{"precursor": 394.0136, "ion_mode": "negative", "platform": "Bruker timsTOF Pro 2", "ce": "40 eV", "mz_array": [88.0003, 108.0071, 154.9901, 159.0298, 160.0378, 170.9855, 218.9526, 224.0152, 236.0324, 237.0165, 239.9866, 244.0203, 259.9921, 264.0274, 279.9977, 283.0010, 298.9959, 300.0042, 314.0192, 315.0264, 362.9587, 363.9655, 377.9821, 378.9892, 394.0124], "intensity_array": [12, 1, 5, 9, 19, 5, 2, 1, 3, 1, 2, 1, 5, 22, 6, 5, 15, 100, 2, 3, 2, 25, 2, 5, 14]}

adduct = [M-H]-
formula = C15H13ClF3NO4S
groups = methoxy, aniline nitrogen, sulfonamide, benzene ring, trifluoromethyl, aryl chloride
smiles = COc1cc(S(=O)(=O)Nc2ccccc2C(F)(F)F)c(OC)cc1Cl
